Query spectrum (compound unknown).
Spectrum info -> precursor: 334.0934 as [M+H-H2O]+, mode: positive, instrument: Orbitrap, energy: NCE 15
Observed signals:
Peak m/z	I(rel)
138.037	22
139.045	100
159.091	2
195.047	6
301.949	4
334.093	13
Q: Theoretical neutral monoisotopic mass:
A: 351.0963
Q: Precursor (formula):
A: C17H20NO2S2+
Q: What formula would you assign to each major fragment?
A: 195.047 C10H11O2S+; 139.045 C7H9NS+; 138.037 C7H8NS+
Q: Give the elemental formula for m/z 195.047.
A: C10H11O2S+
Q: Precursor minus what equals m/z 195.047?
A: C7H9NS
Q: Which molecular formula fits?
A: C17H21NO3S2
Q: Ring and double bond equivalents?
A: 8
Q: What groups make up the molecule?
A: alcohol; sulfonamide; benzene ring; thiophene
Q: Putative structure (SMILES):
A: CC(O)(CNS(=O)(=O)c1ccc2c(c1)CCCC2)c1cccs1
